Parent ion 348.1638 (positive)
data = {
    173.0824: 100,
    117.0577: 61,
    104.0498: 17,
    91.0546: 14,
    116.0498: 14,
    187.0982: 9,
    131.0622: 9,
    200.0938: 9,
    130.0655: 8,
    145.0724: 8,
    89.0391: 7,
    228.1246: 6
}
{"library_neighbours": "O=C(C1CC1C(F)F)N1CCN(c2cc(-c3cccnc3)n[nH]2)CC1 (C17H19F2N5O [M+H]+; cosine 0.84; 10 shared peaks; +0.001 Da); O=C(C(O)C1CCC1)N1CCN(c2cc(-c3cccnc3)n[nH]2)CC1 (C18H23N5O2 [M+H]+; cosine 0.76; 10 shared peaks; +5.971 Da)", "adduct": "[M+H]+", "candidate_formulas": "C14H20F3N5O2 (-1.1 ppm), C17H19F2N5O (+2.2 ppm), C13H26N5O2PS (+5.9 ppm), C16H21N5O4 (-8.2 ppm); 49 CHNOPSFCl formulas within 10 ppm", "formula": "C17H19F2N5O", "fragments": "228.1246 C12H14N5+; 187.0982 C10H11N4+; 173.0824 C9H9N4+", "rdbe": "10", "smiles": "n1cccc(-c2cc(N3CCN(C(=O)C(F)(F)CC=C)CC3)n[nH]2)c1", "instrument": "Bruker timsTOF Pro 2", "collision_energy": "60 eV", "ccs": "190.8"}
